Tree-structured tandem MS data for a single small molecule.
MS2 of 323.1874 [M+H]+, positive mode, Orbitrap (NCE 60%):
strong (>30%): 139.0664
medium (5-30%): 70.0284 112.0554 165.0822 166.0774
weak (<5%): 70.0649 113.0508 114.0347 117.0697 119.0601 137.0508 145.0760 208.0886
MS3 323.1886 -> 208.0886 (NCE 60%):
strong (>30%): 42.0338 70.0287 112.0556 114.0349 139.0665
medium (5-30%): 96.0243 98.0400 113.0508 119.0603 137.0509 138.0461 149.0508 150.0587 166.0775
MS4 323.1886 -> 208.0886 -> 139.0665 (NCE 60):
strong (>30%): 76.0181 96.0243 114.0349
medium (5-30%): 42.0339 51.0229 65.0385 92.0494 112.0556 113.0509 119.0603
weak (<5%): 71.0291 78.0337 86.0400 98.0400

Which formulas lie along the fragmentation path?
C16H24FN4O2+ -(C6H13NO)-> C10H11FN3O+ -(C3H3NO)-> C7H8FN2+
Question: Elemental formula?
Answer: C16H23FN4O2
Question: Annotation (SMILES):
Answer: CC1(CNC(=O)N2CCN(c3ncccc3F)CC2)CCOC1
